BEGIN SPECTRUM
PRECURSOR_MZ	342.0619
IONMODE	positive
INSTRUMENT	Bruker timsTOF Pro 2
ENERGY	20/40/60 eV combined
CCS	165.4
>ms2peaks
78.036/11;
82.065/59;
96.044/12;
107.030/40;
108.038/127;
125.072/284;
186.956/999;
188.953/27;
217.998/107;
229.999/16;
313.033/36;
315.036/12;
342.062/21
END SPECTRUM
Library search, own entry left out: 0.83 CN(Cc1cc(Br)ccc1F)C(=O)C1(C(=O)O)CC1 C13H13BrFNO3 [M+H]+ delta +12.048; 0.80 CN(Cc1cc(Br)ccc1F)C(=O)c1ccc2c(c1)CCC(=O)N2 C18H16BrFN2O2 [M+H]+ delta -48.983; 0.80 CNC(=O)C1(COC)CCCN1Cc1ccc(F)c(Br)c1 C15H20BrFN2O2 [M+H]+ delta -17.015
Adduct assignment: [M+H]+
Chemical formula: C14H17BrFN3O
Which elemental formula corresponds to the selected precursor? C14H18BrFN3O+
IHD? 7
Give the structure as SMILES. CN(Cc1ccc(F)cc1Br)C(=O)NC1C2CNCC21
Compound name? 3-[(1R,5S,6R)-3-azabicyclo[3.1.0]hexan-6-yl]-1-[(2-bromo-4-fluorophenyl)methyl]-1-methylurea
